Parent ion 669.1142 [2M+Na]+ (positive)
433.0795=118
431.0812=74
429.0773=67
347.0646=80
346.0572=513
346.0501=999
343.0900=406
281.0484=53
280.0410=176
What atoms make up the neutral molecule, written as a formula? C15H14FNO4S. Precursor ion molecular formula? C30H28F2N2NaO8S2+. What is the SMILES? O=C(O)C(Cc1ccccc1)NS(=O)(=O)c1ccccc1F. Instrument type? Bruker timsTOF Pro 2. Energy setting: 20 eV. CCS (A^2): 237.0.
